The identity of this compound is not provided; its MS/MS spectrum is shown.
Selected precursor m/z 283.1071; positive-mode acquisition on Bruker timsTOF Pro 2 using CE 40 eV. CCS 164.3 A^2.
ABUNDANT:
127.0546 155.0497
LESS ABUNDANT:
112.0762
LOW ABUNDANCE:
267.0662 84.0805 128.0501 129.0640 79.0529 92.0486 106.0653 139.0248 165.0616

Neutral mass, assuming [M+H]+: 283.1071 - 1.0073 = 282.0998 Da.
Candidates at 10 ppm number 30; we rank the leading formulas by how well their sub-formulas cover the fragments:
C9H14N8OS -4.6 ppm, 98%
C10H15N6O2P +1.5 ppm, 97%
C9H11FN8O2 +3.3 ppm, 97%
C12H10N8O +7.3 ppm, 97%
C16H14N2O3 -2.2 ppm, 96%
Coverage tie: C16H14N2O3 and C9H14N8OS. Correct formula C16H14N2O3, mass error -2.2 ppm, RDBE 11.
Fragment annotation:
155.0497 C11H7O+, loss of C5H8N2O2
127.0546 C10H7+, loss of C6H8N2O3
These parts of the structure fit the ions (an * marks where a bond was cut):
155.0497 *C(=O)c1ccc2ccccc2c1
127.0546 *c1ccc2ccccc2c1
The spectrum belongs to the C16H14N2O3 compound O=C1CCC(NC(=O)c2ccc3ccccc3c2)C(=O)N1.
